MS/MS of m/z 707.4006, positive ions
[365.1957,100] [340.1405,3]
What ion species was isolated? [2M+Na]+. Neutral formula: C19H26N4O2. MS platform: Bruker timsTOF Pro 2. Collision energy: stepped 20/40/60 eV. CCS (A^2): 259.3.
